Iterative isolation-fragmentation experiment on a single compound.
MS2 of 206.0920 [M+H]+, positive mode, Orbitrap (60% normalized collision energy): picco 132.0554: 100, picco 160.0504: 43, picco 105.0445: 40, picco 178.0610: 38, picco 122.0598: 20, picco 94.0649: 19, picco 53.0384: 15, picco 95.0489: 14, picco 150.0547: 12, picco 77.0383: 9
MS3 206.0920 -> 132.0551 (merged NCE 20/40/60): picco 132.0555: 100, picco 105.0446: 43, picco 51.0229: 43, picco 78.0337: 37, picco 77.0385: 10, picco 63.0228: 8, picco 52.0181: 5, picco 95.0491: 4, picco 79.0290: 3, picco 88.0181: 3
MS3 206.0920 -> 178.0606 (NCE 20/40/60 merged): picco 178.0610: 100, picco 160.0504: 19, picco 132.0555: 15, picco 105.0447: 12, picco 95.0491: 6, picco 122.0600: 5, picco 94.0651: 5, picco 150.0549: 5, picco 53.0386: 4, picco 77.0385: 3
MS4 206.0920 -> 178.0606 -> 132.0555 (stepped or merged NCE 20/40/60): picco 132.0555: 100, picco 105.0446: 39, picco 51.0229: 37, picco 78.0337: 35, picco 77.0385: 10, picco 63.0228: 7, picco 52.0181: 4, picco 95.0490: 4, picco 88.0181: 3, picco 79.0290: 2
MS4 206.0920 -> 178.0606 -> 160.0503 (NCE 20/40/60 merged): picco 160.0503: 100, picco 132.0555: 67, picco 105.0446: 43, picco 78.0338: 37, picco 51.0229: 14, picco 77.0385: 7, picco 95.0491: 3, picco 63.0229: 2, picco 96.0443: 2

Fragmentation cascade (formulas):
C10H12N3O2+ -(C3H6O2)-> C7H6N3+
C10H12N3O2+ -(C2H4)-> C8H8N3O2+ -(CH2O2)-> C7H6N3+
C10H12N3O2+ -(C2H4)-> C8H8N3O2+ -(H2O)-> C8H6N3O+
Molecular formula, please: C10H11N3O2. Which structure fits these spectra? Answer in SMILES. OC(=O)c1cc2cnn(CC)c2nc1C.
